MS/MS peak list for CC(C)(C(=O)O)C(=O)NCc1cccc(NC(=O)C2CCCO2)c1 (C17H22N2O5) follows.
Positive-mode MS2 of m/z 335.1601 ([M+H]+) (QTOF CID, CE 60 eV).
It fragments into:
77.039 19 C6H5+
79.055 33 C6H7+
91.055 66 C7H7+
93.058 12 C6H7N+
97.029 8 C5H5O2+
106.066 100 C7H8N+
108.081 27 C7H10N+
115.055 10
120.081 12 C8H10N+
130.066 19 C9H8N+
132.045 9 C8H6NO+
132.081 7 C9H10N+
134.060 32 C8H8NO+
143.074 21 C10H9N+
158.060 8 C10H8NO+
176.107 22 C11H14NO+
Collision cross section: 179.1
